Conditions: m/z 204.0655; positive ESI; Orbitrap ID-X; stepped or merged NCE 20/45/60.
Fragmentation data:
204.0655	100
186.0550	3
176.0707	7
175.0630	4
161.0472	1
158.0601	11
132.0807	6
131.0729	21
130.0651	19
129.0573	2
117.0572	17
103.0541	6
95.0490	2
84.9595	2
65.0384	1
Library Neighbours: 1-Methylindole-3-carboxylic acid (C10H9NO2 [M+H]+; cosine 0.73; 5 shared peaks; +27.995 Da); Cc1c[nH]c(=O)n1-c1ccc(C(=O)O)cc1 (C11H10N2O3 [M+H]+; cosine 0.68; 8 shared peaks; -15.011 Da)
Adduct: [M+H]+
Candidate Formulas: C11H9NO3 (-0.1 ppm), C9H11F2NS (+1.0 ppm), C6H12F3NOS (-4.7 ppm), C5H10N5O2P (+5.0 ppm); 5 CHNOPSFCl formulas within 5 ppm
Formula: C11H9NO3
Precursor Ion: C11H10NO3+
Groups: carboxylic acid, pyridine, furan
Smiles: c1cc(-c2ccco2)nc(C)c1C(=O)O
